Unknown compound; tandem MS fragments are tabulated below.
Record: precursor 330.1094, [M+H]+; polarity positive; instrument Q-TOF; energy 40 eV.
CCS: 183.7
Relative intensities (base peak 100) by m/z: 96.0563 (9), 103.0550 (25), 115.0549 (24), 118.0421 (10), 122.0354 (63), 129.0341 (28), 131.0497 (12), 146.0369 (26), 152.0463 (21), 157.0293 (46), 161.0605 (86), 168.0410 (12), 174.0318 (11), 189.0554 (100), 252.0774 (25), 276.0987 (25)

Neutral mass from [M+H]+: 330.1094 - 1.0073 = 329.1021 Da.
Formula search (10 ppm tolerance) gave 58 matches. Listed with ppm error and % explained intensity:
C16H15N3O5 +2.9 ppm, 100%
C14H12FN7O2 -4.6 ppm, 95%
C10H16N7O4P +6.0 ppm, 100%
Fragment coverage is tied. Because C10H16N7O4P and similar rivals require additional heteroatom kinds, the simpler C16H15N3O5 is chosen (+2.9 ppm; RDBE 11).
Candidate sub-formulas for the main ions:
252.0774 C14H10N3O2+, loss of C2H6O3
189.0554 C11H9O3+, loss of C5H7N3O2
161.0605 C10H9O2+, loss of C6H7N3O3
157.0293 C10H5O2+, loss of C6H11N3O3
146.0369 C7H4N3O+, loss of C9H12O4
129.0341 C9H5O+, loss of C7H11N3O4
122.0354 C5H4N3O+, loss of C11H12O4
115.0549 C9H7+, loss of C7H9N3O5
103.0550 C8H7+, loss of C8H9N3O5
For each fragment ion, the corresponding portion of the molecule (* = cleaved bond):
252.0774 *Cn1ccc(NC(=O)C2=Cc3cccc(*)c3OC2)n1
189.0554 *C(=O)C1=Cc2cccc(OC)c2OC1
161.0605 *C1=Cc2cccc(OC)c2OC1
157.0293 *C(=O)C1=Cc2cccc(*)c2OC1
Structure: COc1cccc2c1OCC(C(=O)Nc1ccn(CC(=O)O)n1)=C2 (C16H15N3O5).
